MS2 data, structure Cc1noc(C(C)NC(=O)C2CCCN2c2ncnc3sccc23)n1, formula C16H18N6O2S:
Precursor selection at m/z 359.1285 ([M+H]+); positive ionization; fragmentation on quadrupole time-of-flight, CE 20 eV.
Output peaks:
- strong (over 30%): 204.0593 / 232.0544 / 359.1287
- medium (5 to 30%): 234.0502
- weak (up to 5%): 206.0551
